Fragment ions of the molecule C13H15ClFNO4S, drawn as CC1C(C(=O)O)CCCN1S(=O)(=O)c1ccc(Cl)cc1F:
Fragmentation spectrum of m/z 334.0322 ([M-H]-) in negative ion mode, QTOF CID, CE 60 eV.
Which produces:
mz = np.array([108.9856,111.0006,122.9875,123.9954,128.9913,151.9910,174.9628,187.9579])
height = np.array([100,62,8,49,76,8,21,6])
Collision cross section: 173.1
